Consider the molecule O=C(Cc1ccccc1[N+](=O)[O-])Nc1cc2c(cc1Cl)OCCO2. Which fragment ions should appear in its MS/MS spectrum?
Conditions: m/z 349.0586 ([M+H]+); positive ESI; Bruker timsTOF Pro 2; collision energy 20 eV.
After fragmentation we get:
# large [30-100%]
185.0242
# medium [5-30%]
92.0498 [C6H6N+], 136.0395 [C7H6NO2+], 164.0350 [C8H6NO3+], 349.0586 [C16H14ClN2O5+]
